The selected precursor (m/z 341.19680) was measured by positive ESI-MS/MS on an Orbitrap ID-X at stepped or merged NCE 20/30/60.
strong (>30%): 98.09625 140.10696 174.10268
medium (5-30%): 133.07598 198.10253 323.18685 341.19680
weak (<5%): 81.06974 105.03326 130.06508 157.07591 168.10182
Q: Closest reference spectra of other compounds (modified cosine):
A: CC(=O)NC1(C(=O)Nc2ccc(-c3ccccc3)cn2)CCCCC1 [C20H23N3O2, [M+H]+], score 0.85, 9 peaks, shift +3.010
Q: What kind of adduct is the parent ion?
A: [M+H]+
Q: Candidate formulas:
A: C19H24N4O2 (-1.2 ppm), C11H26ClFN8O (-2.0 ppm), C12H21FN10O (+3.4 ppm), C13H30Cl2N6 (-4.0 ppm); 19 CHNOPSFCl formulas within 5 ppm
Q: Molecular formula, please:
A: C19H24N4O2
Q: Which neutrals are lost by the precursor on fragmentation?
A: H2O (water) to 323.18685
Q: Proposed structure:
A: CC(=O)NC1(C(=O)Nc2cc(C)n(-c3ccccc3)n2)CCCCC1
